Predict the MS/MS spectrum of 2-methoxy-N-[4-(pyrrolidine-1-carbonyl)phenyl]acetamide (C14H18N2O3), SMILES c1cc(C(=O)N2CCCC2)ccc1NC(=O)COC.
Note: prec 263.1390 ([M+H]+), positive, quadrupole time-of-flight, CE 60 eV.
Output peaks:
>30% | 120.045 [C7H6NO+], 77.039 [C6H5+], 104.050 [C7H6N+], 132.045 [C8H6NO+], 78.034 [C5H4N+], 92.050 [C6H6N+]
5-30% | 65.039, 93.034, 121.029, 91.042 [C6H5N+], 102.034 [C7H4N+], 119.036 [C7H5NO+]
<5% | 106.066 [C7H8N+], 136.076 [C8H10NO+], 98.061 [C5H8NO+]
CCS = 165.0
